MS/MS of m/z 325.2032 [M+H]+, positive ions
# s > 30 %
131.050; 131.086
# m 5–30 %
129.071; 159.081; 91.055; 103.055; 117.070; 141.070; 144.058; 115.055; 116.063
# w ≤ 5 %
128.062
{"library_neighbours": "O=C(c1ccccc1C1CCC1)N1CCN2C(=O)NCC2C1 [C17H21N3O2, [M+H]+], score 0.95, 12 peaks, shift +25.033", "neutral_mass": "324.1950", "candidate_formulas": "C17H29N2O2P (-2.3 ppm), C19H24N4O (+2.8 ppm), C15H32O5S (-3.5 ppm), C13H26F2N4O3 (-4.2 ppm), C11H28N6O3S (+4.8 ppm); 23 CHNOPSFCl formulas within 10 ppm", "formula": "C19H24N4O", "fragments": "159.081 C11H11O+, 131.086 C10H11+, 131.050 C9H7O+, 129.071 C10H9+, 91.055 C7H7+", "smiles": "O=C(c1ccccc1C1CCC1)N1CCCC(Cn2cncn2)C1", "instrument": "Bruker timsTOF Pro 2", "collision_energy": "40 eV", "ccs": "177.1"}
